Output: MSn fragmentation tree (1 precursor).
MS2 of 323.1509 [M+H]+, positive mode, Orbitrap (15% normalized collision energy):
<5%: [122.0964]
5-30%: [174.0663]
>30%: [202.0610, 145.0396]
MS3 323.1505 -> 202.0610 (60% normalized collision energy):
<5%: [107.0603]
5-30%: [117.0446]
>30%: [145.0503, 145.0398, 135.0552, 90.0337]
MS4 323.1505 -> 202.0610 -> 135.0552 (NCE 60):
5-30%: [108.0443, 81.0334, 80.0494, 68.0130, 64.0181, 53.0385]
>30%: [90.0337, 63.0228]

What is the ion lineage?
C18H19N4O2+ -(C8H11N)-> C10H8N3O2+
{"formula": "C18H18N4O2", "smiles": "Cc1cccc(C)c1NC(=O)CNC(=O)c1ccc2[nH]ncc2c1"}
